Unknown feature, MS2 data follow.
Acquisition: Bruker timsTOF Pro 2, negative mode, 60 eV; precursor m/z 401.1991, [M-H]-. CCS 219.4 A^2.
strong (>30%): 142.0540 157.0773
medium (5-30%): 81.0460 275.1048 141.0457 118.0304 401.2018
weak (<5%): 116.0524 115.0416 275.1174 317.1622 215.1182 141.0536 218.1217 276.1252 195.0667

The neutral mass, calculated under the [M-H]- assumption, is 401.1991 + 1.0073 = 402.2064 Da.
Neutral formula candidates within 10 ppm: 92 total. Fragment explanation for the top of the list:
C21H27FN4O3 -0.9 ppm, 96%
C15H28FN8O2P +1.7 ppm, 95%
C24H26N4O2 +2.0 ppm, 99%
C14H24F2N10O2 +3.0 ppm, 95%
C16H30N6O4S +3.6 ppm, 95%
Candidate C24H26N4O2 preferred (+2.0 ppm, RDBE 14); candidates such as C21H27FN4O3 achieve the same coverage only with more heteroatom kinds.
Proposed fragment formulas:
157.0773 C10H9N2-, loss of C14H16N2O2
142.0540 C9H6N2-, loss of C15H19N2O2
141.0457 C9H5N2-, loss of C15H20N2O2
118.0304 C7H4NO-, loss of C17H21N3O
81.0460 C4H5N2-, loss of C20H20N2O2
Parts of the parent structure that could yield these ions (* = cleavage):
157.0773 *c1ccc(-n2ccc(C)n2)cc1
142.0540 *c1ccc(-n2ccc(*)n2)cc1
141.0457 *c1ccc(-n2ccc(*)n2)cc1
81.0460 *n1ccc(C)n1
Answer: C24H26N4O2, Cc1ccn(-c2ccc(C(=O)Nc3ccc(C(=O)N4CCC(C)CC4)cc3)cc2)n1
